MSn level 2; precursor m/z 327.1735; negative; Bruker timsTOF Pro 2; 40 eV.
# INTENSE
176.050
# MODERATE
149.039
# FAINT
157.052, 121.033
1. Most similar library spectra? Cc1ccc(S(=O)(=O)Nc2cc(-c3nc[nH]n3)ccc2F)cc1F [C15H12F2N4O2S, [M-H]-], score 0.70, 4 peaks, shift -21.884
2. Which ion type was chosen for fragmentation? [M-H]-
3. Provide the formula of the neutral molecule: C17H21FN6
4. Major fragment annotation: 157.052 C8H5N4-
5. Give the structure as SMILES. CCCn1nc(C)c(CNc2ccc(F)c(-c3nc[nH]n3)c2)c1C
